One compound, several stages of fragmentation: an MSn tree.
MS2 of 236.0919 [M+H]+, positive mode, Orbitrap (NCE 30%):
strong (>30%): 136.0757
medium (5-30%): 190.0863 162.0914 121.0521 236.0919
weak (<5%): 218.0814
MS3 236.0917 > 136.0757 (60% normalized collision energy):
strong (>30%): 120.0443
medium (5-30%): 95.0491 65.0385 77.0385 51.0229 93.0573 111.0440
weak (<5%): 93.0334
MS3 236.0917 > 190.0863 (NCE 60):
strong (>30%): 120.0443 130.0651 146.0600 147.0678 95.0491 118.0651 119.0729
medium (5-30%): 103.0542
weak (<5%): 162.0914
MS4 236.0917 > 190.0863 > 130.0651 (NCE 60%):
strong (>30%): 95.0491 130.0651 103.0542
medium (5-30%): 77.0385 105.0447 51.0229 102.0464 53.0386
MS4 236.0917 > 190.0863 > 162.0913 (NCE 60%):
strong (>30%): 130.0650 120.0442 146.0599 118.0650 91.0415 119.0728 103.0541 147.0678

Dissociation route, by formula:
C12H14NO4+ -(C4H4O3)-> C8H10NO+
C12H14NO4+ -(CH2O2)-> C11H12NO2+ -(C2H4O2)-> C9H8N+
C12H14NO4+ -(CH2O2)-> C11H12NO2+ -(CO)-> C10H12NO+
{"formula": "C12H13NO4", "smiles": "COc1ccccc1N1CC(C(=O)O)CC1=O"}
